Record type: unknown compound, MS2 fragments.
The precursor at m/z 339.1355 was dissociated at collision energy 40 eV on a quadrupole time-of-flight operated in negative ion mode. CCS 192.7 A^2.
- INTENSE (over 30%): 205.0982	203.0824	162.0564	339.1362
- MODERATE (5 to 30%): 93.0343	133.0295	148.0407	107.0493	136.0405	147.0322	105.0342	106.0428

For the [M-H]- case the neutral comes to 339.1355 + 1.0073 = 340.1428 Da.
64 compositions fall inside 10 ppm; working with C19H20N2O4 (+1.4 ppm; RDBE 11).
Fragment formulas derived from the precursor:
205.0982 C11H13N2O2-, loss of C8H6O2
203.0824 C11H11N2O2-, loss of C8H8O2
162.0564 C9H8NO2-, loss of C10H11NO2
133.0295 C8H5O2-, loss of C11H14N2O2
93.0343 C6H5O-, loss of C13H14N2O3
Fragment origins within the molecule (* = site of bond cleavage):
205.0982 *N1CCN(C(=O)c2cccc(O)c2)CC1
203.0824 *N1CCN(C(=O)c2cccc(O)c2)CC1
133.0295 *C(=O)C1CC1c1ccco1
93.0343 *c1cccc(O)c1
Final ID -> O=C(c1cccc(O)c1)N1CCN(C(=O)C2CC2c2ccco2)CC1 | C19H20N2O4
